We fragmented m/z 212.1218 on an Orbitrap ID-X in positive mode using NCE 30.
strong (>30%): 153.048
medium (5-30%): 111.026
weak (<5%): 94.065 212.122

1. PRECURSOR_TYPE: [M+H]+
2. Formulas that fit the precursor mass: C10H17N3S (+1.0 ppm), C9H19ClFNO (+2.9 ppm), C8H19FNO2P (+3.7 ppm), C7H18FN3OS (-4.4 ppm)
3. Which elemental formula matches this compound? C10H17N3S
4. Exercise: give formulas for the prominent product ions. 153.048 C7H9N2S+
5. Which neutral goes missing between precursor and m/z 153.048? C3H9N
6. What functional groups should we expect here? secondary amine, thiazole
7. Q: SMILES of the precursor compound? CCCNC1CCc2nc(N)sc2C1
